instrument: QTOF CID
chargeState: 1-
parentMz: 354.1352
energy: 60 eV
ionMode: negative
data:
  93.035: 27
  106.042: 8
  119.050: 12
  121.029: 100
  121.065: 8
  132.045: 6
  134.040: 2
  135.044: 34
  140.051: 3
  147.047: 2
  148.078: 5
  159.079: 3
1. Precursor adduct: [M-H]-
2. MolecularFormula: C20H21NO5
3. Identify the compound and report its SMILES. O=C(CCc1ccc2c(c1)OCCCO2)NCc1cccc(C(=O)O)c1
